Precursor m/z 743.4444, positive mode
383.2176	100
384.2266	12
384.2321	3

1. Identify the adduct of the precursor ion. [2M+Na]+
2. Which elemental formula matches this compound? C18H28N6O2
3. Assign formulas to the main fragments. 383.2176 C18H28N6NaO2+
4. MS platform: Bruker timsTOF Pro 2
5. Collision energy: 20 eV
6. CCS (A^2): 286.7
